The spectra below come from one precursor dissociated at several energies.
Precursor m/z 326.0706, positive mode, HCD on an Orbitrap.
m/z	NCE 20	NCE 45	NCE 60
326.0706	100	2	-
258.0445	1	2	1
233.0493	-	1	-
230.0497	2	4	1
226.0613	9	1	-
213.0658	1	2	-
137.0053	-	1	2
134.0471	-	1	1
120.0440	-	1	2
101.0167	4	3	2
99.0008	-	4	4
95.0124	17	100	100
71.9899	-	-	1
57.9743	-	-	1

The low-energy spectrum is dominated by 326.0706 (C15H12N5O2S+), the high-energy spectrum by 95.0124 (C5H3O2+).
Q: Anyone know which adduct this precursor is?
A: [M+H]+
Q: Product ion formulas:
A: 95.0124 C5H3O2+
Q: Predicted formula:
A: C15H11N5O2S
Q: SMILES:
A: Cc1nnc2sc(-c3ccc(NC(=O)c4ccco4)cc3)nn12
Q: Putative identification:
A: N-[4-(3-methyl[1,2,4]triazolo[3,4-b][1,3,4]thiadiazol-6-yl)phenyl]-2-furamide
